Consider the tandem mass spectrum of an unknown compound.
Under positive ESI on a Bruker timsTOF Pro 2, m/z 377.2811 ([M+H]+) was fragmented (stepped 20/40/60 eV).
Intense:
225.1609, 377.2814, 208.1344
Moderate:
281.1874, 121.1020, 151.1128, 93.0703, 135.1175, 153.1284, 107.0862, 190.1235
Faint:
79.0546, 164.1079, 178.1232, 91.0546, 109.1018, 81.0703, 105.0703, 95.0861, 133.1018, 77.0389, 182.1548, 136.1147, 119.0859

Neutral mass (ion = [M+H]+): 377.2811 - 1.0073 = 376.2738 Da.
How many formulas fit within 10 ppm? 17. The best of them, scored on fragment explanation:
C15H36N8OS +1.4 ppm, 89%
C22H36N2O3 +3.3 ppm, 99%
C17H37ClN6O +5.5 ppm, 71%
The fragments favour C22H36N2O3 (+3.3 ppm; RDBE 6).
Consistent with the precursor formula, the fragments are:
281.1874 C15H25N2O3+, loss of C7H12
225.1609 C12H21N2O2+, loss of C10H16O
208.1344 C12H18NO2+, loss of C10H19NO
151.1128 C10H15O+, loss of C12H22N2O2
135.1175 C10H15+, loss of C12H22N2O3
121.1020 C9H13+, loss of C13H24N2O3
93.0703 C7H9+, loss of C15H28N2O3
Fragments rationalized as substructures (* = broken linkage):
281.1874 *OCCC(*)NC(=O)N1CC2(CCOCC2)C2CCCC21
225.1609 *NC(=O)N1CC2(CCOCC2)C2CCCC21
208.1344 *C(=O)N1CC2(CCOCC2)C2CCCC21
151.1128 *C1CCOC2(CCCCC2)C1
Assigned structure O=C(NC1CCOC2(CCCCC2)C1)N1CC2(CCOCC2)C2CCCC21; molecular formula C22H36N2O3.
